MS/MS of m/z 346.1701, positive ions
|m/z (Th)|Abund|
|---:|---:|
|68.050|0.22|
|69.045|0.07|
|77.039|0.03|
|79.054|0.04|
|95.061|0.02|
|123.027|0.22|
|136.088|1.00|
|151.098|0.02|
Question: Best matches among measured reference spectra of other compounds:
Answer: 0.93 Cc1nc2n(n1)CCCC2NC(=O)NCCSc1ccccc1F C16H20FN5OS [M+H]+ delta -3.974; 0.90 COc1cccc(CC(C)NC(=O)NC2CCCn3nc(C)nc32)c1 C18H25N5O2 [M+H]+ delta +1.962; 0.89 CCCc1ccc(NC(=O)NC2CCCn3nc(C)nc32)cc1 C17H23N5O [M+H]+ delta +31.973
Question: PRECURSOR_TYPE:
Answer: [M+H]+
Question: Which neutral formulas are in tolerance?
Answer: C17H23N5OS (+1.4 ppm), C16H25ClFN3O2 (+2.6 ppm), C16H28ClN3OS (-3.9 ppm), C14H21F2N5O3 (+4.6 ppm), C13H25F2NO7 (+8.4 ppm); 46 CHNOPSFCl formulas within 10 ppm
Question: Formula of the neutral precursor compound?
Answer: C17H23N5OS
Question: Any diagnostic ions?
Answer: 77.039 = phenyl
Question: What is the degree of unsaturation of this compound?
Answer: 9
Question: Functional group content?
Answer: urea, thioether, benzene ring
Question: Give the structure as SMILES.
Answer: C1CCC(NC(=O)NCCSc2ccc(C)cc2)c2nc(C)nn21
Question: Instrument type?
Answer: Bruker timsTOF Pro 2
Question: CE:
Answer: 60 eV
Question: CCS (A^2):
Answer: 178.2
